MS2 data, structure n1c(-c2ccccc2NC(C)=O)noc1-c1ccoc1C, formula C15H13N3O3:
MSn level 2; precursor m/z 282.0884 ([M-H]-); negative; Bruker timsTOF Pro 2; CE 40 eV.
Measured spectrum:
major: 81.0351 159.0573 | moderate: 125.0247 142.0407 | minor: 117.0462 133.0409 156.0569 158.0726
CCS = 165.2
